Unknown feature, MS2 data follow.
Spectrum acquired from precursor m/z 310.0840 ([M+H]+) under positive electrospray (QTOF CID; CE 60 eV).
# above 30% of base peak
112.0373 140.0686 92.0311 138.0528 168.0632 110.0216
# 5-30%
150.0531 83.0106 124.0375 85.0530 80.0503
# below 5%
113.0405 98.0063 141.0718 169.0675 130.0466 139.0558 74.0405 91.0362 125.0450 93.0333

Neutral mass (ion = [M+H]+): 310.0840 - 1.0073 = 309.0767 Da.
Tolerance 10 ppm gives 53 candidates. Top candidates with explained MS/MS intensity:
C10H13F2N3O6 -1.7 ppm, 100%
C11H14F3N3O2S +2.7 ppm, 100%
C9H11N9O2S +3.5 ppm, 99%
C11H9F2N7O2 -6.0 ppm, 100%
C13H12F5NO2 -6.8 ppm, 100%
C11H14F3N3O2S and C10H13F2N3O6 explain the fragments about equally well. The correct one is C11H14F3N3O2S (+2.7 ppm, RDBE 5).
So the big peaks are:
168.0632 C6H9F3NO+, loss of C5H6N2OS
150.0531 C6H7F3N+, loss of C5H8N2O2S
140.0686 C5H9F3N+, loss of C6H6N2O2S
138.0528 C5H7F3N+, loss of C6H8N2O2S
124.0375 C4H5F3N+, loss of C7H10N2O2S
112.0373 C3H5F3N+, loss of C8H10N2O2S
110.0216 C3H3F3N+, loss of C8H12N2O2S
92.0311 C3H4F2N+, loss of C8H11FN2O2S
83.0106 C2H2F3+, loss of C9H13N3O2S
Record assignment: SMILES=O=C(NCc1nccs1)C1COCCN1CC(F)(F)F; formula=C11H14F3N3O2S
